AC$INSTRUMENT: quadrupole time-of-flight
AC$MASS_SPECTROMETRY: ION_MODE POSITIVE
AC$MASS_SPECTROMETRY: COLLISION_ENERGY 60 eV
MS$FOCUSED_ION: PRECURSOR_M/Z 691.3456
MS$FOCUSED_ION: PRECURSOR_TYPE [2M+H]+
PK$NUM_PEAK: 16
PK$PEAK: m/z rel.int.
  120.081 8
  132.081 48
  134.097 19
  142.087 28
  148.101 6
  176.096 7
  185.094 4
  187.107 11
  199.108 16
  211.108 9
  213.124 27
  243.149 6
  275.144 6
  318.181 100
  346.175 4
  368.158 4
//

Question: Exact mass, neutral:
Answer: 345.1689
Question: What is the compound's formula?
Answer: C18H23N3O4
Question: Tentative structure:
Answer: O=C(O)CN1CCCCC(N2CCN(c3ccccc3)C(=O)C2)C1=O
